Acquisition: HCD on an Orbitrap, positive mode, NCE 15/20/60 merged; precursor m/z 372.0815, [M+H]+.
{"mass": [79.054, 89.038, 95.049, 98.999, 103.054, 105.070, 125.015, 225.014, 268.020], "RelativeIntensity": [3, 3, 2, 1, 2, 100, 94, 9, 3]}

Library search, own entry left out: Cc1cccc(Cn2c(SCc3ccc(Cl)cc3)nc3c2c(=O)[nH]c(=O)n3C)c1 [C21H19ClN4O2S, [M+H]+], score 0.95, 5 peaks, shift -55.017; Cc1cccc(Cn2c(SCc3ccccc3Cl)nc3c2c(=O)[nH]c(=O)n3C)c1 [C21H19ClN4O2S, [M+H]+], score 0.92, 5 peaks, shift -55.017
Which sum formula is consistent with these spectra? C20H18ClNO2S
Which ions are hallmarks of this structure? 125.015 = chlorobenzyl
Moieties: amide, benzene ring, thiophene, aryl chloride
Candidate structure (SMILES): CC(NC(=O)c1sccc1OCc1ccc(Cl)cc1)c1ccccc1
